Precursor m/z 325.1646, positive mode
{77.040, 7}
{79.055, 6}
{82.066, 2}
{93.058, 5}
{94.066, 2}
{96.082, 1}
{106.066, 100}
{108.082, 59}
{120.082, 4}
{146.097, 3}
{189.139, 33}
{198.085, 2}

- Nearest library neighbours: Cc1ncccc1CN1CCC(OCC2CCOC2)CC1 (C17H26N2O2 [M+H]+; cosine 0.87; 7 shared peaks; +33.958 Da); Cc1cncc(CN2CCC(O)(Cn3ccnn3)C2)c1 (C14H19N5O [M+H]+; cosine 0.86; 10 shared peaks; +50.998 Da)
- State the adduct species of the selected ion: [M+H]+
- Theoretical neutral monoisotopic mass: 324.1562
- Possible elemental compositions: C10H24N6O4S (-2.0 ppm), C16H19F3N4 (+3.5 ppm), C10H21FN6O5 (+4.9 ppm); 33 CHNOPSFCl formulas within 10 ppm
- What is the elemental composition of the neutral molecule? C16H19F3N4
- Major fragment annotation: 189.139 C12H17N2+; 108.082 C7H10N+; 106.066 C7H8N+
- Output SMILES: c1ncc(CN2CCCC(n3ccc(C(F)(F)F)n3)C2)cc1C
- MS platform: Bruker timsTOF Pro 2
- CE: 40 eV
- Collision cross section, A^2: 169.1
